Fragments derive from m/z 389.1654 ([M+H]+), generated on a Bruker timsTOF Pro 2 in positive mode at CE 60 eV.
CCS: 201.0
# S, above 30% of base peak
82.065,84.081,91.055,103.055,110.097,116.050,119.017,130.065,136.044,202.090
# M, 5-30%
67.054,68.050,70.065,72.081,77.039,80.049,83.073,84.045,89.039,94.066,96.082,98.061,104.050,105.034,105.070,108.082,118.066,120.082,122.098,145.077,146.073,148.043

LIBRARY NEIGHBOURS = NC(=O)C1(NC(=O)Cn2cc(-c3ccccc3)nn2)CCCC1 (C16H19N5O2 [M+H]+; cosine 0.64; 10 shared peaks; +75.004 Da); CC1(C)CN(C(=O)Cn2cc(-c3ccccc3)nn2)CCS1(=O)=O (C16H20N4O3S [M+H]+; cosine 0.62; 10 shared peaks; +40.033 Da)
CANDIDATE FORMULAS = C19H24N4O3S (+3.1 ppm), C16H28ClF3N2OS (+4.7 ppm), C20H25N2O4P (+7.5 ppm), C19H21FN4O4 (+8.9 ppm), C12H29N4O6PS (+9.2 ppm); 110 CHNOPSFCl formulas within 10 ppm
FORMULA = C19H24N4O3S
SMILES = O=C(Cn1cc(-c2ccccc2)nn1)N(C1CCCC1)C1CCS(=O)(=O)C1
